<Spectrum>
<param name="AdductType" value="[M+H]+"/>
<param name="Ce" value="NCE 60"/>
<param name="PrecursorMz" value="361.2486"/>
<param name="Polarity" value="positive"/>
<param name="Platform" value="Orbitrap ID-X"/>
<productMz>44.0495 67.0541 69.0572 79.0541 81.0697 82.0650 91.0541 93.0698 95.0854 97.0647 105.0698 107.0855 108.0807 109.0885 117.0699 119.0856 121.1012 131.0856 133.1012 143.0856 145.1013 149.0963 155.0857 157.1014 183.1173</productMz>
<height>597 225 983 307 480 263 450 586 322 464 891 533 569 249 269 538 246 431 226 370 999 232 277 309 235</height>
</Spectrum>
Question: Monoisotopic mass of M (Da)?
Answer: 360.2413
Question: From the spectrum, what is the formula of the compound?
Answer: C21H32N2O3
Question: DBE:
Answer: 7
Question: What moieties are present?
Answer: ketone, primary amine, steroid-type tetracycle
Question: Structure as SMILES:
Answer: CC12CCC3C(CC(=O)C4CC(=NOCCN)CCC43C)C1CCC2=O
Question: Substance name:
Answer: Istaroxime
